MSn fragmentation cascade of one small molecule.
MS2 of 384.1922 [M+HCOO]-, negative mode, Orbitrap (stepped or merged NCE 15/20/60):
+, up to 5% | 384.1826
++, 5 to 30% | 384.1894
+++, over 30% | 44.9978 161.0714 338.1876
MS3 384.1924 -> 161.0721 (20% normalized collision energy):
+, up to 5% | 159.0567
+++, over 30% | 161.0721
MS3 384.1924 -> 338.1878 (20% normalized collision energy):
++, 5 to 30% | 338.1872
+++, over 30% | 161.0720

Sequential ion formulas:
C21H26N3O4- -(C12H17NO3)-> C9H9N2O-
C21H26N3O4- -(CH2O2)-> C20H24N3O2-
1. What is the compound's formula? C20H25N3O2
2. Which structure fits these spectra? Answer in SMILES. O=C(Nc1ccc2c(c1)C(=O)NCC2)NC1CC2CC1C1CCCC21
